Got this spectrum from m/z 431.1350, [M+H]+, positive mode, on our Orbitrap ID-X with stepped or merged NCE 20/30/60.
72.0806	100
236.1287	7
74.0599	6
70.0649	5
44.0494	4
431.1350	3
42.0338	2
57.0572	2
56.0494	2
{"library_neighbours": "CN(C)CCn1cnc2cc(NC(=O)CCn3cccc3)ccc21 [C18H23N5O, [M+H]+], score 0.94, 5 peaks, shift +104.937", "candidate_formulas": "C20H22ClF3N2O3 (+1.4 ppm), C11H21F2N8O6P (-2.9 ppm), C24H19FN4OS (+3.2 ppm), C10H22F4N6O6S (+4.6 ppm), C15H22F4N4O4S (-4.8 ppm); 121 CHNOPSFCl formulas within 5 ppm", "formula": "C20H22ClF3N2O3", "smiles": "CCOc1cccc(OCCN(C)C)c1C(=O)Nc1ccc(Cl)c(C(F)(F)F)c1"}
